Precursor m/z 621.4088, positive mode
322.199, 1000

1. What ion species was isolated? [2M+Na]+
2. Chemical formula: C16H29NO4
3. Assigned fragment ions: 322.199 C16H29NNaO4+
4. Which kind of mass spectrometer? Bruker timsTOF Pro 2
5. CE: 40 eV
6. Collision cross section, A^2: 247.3
